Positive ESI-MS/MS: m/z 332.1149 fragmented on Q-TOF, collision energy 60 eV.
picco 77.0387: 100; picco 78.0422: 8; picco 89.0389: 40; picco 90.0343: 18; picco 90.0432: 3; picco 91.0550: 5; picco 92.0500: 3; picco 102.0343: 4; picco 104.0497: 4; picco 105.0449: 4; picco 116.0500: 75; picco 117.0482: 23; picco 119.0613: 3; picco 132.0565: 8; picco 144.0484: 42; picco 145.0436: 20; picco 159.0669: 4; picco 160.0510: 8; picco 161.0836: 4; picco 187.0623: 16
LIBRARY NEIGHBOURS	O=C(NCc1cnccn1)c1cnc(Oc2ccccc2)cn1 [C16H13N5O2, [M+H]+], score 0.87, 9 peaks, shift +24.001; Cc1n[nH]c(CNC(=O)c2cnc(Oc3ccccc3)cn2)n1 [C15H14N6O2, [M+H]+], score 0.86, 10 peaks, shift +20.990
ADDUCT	[M+H]+
FORMULA	C18H13N5O2
DIAGNOSTIC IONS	77.0387 = phenyl
SMILES	O=C(Nc1cccc(-c2nnc[nH]2)c1)c1cc(-c2ccccc2)no1
